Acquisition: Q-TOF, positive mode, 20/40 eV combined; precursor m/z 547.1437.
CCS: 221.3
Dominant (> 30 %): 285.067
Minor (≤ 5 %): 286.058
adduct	[2M+Na]+
neutral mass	262.0776
formula	C13H14N2O2S
